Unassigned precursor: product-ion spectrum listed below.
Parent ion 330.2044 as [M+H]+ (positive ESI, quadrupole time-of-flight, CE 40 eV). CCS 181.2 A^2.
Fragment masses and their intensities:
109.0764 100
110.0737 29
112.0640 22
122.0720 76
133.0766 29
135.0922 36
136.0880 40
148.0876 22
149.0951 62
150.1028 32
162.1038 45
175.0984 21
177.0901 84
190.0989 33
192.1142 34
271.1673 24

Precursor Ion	C16H24N7O+
Fragments	192.1142 C10H14N3O+, 190.0989 C10H12N3O+, 162.1038 C9H12N3+, 150.1028 C8H12N3+, 136.0880 C7H10N3+, 135.0922 C8H11N2+, 122.0720 C6H8N3+, 109.0764 C6H9N2+
Formula	C16H23N7O
Rdbe	9
Groups	lactam, secondary amine, pyrazole
Smiles	Cc1c(C2C(NCc3nc(C4CC4)n[nH]3)CC(=O)N2C)cnn1C
